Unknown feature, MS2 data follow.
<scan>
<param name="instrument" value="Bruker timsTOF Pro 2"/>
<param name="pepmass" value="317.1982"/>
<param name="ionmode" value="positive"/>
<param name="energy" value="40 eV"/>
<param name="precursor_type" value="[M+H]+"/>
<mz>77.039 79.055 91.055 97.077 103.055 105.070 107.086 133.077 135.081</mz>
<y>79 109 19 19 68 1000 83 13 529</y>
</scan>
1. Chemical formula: C17H24N4O2
2. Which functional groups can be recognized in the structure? methoxy; tertiary amine; benzene ring; piperazine
3. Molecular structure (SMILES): COc1ccc(C)cc1CN1CCN(Cc2noc(C)n2)CC1
